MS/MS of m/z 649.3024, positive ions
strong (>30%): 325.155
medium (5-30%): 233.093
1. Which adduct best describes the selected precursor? [2M+H]+
2. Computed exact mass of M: 324.1474
3. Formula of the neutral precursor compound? C19H20N2O3
4. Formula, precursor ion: C38H41N4O6+
5. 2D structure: Cc1ccccc1C1C(=O)NCCN1C(=O)Cc1cccc(O)c1
6. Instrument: Bruker timsTOF Pro 2
7. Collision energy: 20 eV
8. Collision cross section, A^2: 247.2
